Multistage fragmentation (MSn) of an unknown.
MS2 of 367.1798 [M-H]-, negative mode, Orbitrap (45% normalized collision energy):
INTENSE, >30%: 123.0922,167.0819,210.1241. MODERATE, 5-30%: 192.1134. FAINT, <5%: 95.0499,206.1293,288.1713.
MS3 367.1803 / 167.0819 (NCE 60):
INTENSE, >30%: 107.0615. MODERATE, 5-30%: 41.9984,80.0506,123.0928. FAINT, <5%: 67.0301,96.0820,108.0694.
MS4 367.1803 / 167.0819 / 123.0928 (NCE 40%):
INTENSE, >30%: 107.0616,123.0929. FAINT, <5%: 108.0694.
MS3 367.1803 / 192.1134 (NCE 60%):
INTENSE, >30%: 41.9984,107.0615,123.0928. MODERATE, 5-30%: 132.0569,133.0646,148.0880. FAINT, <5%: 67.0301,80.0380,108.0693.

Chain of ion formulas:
C17H27N4O3S-, minus C7H13NO2S gives C10H14N3O-
1. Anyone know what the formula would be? C17H28N4O3S
2. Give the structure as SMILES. CN=S1(=O)CCC2(CC1)CN(C(=O)c1nc[nH]c1C(C)(C)C)CCO2
